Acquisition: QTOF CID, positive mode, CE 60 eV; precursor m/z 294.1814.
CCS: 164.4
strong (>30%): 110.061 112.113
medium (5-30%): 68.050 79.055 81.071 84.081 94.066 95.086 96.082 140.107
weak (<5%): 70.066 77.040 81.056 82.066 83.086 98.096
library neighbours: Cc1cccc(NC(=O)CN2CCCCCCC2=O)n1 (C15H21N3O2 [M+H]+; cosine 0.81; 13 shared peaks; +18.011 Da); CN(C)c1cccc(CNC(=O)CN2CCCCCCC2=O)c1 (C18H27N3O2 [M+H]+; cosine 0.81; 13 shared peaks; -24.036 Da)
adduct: [M+H]+
neutral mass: 293.1739
candidate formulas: C15H23N3O3 (+0.6 ppm), C12H24FN3O4 (-3.3 ppm), C15H26ClF2N (+6.6 ppm), C11H19N9O (+9.8 ppm); 14 CHNOPSFCl formulas within 10 ppm
formula: C15H23N3O3
fragments: 140.107 C8H14NO+; 112.113 C7H14N+; 110.061 C6H8NO+; 96.082 C6H10N+; 84.081 C5H10N+
groups: amide, lactam
name: N-[(2,4-dimethyl-1,3-oxazol-5-yl)methyl]-2-(2-oxoazocan-1-yl)acetamide
smiles: Cc1nc(C)c(CNC(=O)CN2CCCCCCC2=O)o1
